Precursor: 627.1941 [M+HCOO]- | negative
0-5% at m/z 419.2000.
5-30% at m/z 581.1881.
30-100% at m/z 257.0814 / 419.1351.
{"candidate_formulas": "C23H35N8O4PS2 (-0.2 ppm), C30H24F6N6 (-1.3 ppm), C27H34O14 (+1.8 ppm); 353 CHNOPSFCl formulas within 5 ppm", "formula": "C27H34O14", "precursor_ion": "C28H35O16-", "fragments": "581.1881 C27H33O14-; 419.1351 C21H23O9-; 257.0814 C15H13O4-", "np_class": "Shikimates and Phenylpropanoids; Stilbenoids; Monomeric stilbenes", "smiles": "COc1cc(C=Cc2cc(O)cc(OC3OC(CO)C(O)C(O)C3O)c2)ccc1OC1OC(CO)C(O)C(O)C1O", "name": "Gnetifolin K", "instrument": "Orbitrap ID-X", "collision_energy": "15% (normalized)"}
